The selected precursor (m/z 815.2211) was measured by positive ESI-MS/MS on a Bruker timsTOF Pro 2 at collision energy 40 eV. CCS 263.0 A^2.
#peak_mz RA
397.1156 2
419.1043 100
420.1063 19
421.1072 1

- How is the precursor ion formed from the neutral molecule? [2M+Na]+
- Which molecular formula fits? C21H20N2O4S
